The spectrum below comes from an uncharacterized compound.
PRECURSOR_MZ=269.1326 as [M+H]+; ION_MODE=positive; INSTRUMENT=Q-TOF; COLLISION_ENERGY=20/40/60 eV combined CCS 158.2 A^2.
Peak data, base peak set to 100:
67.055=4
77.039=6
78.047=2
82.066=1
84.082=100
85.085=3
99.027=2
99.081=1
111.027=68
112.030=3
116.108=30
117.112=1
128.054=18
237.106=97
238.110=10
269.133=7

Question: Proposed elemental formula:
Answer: C13H20N2O2S
Question: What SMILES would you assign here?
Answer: C1(CNC(=O)NCCc2ccsc2)(OC)CCC1
Question: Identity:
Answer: 3-[(1-methoxycyclobutyl)methyl]-1-[2-(thiophen-3-yl)ethyl]urea
